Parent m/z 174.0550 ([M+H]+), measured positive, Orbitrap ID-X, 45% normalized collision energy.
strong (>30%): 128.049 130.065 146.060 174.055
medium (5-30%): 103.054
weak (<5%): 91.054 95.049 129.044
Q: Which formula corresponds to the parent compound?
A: C10H7NO2
Q: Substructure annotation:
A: carboxylic acid; benzene ring; pyridine
Q: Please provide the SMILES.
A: O=C(O)c1cnc2ccccc2c1
Q: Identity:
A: Quinoline-3-carboxylic acid
